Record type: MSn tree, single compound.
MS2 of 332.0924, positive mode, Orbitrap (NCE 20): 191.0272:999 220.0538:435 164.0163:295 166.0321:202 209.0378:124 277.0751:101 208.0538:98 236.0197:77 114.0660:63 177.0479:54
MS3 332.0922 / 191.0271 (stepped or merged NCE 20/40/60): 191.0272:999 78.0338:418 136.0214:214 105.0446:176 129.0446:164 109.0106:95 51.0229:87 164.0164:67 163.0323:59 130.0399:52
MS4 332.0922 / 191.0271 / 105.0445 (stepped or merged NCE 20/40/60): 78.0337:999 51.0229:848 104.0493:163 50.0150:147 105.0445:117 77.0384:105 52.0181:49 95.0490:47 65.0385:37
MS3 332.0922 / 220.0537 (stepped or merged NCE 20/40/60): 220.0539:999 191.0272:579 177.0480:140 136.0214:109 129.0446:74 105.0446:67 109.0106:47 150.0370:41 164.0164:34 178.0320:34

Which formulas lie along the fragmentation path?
C13H14N7O2S+, minus C3H4N4O gives C10H10N3OS+
Which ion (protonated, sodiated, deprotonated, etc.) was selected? [M+H]+. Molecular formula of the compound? C13H13N7O2S. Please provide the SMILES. Cc1noc(CNC(=O)c2c(-n3cnnn3)sc3c2CCC3)n1.
